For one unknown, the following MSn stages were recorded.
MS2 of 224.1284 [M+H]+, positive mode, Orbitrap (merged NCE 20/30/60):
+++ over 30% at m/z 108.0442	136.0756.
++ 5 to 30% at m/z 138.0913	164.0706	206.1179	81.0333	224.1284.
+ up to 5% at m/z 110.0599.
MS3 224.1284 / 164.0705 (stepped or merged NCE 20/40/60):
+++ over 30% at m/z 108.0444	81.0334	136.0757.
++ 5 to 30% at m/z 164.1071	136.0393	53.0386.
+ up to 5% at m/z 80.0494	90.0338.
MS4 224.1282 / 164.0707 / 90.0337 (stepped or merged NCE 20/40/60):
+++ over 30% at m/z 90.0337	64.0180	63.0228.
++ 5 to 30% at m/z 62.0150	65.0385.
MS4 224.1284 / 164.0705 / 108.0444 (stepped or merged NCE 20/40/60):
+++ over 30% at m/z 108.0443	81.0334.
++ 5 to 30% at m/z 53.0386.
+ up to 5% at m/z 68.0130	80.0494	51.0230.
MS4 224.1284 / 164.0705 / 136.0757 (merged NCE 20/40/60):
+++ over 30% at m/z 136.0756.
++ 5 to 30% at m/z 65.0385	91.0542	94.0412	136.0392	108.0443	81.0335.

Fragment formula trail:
C12H18NO3+, minus C3H8O gives C9H10NO2+, minus C3H6O2 gives C6H4N+
C12H18NO3+, minus C3H8O gives C9H10NO2+, minus C3H4O gives C6H6NO+
C12H18NO3+, minus C3H8O gives C9H10NO2+, minus CO gives C8H10NO+
{"formula": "C12H17NO3", "class": "Anilides", "smiles": "CCOc1ccc(NC(=O)CC(C)O)cc1", "name": "Bucetin"}
